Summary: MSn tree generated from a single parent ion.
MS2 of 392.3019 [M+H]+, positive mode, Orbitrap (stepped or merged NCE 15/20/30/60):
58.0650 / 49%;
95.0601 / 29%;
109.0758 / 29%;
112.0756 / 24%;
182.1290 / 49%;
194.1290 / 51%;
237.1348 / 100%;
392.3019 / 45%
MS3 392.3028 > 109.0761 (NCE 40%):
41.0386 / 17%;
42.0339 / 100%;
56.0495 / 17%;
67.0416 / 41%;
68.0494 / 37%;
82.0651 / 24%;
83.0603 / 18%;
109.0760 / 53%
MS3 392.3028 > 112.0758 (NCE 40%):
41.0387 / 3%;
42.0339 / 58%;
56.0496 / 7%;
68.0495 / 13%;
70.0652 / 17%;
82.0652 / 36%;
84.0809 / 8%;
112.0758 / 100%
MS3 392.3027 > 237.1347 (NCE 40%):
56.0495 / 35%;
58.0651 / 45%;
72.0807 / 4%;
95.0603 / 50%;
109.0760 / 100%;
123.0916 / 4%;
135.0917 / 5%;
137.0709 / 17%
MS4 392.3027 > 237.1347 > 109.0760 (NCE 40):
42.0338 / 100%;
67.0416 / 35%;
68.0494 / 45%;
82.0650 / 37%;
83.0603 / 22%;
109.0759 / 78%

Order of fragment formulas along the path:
C21H38N5O2+ -(C15H29N3O2)-> C6H9N2+
C21H38N5O2+ -(C15H28N4O)-> C6H10NO+
C21H38N5O2+ -(C10H21N)-> C11H17N4O2+ -(C5H8N2O2)-> C6H9N2+
{"formula": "C21H37N5O2", "smiles": "CCC1(CC)CCC(NC(=O)NCC2OCCN(C)C2c2cnn(C)c2)CC1", "name": "rac-3-(4,4-diethylcyclohexyl)-1-{[(2R,3R)-4-methyl-3-(1-methyl-1H-pyrazol-4-yl)morpholin-2-yl]methyl}urea"}
